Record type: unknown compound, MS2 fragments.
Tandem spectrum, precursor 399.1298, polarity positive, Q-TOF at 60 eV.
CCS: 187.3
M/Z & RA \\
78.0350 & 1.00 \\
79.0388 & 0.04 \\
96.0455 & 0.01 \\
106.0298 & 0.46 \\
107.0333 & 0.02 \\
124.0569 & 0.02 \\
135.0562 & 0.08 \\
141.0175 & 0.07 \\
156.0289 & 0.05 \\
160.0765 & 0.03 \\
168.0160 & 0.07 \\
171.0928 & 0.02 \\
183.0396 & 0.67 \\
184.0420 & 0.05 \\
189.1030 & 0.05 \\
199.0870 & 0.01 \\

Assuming [M+H]+, what neutral mass results? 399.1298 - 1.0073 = 398.1225 Da.
Elemental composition C20H19FN4O2S (+3.1 ppm, RDBE 13), picked from 178 formulas within 10 ppm.
Taking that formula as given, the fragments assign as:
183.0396 C8H8FN2S+, loss of C12H12N2O2
168.0160 C7H5FN2S+, loss of C13H15N2O2
ID: C1CC(C(=O)Nc2nc3c(C)c(F)ccc3s2)CCN1C(=O)c1ccccn1  FORMULA: C20H19FN4O2S
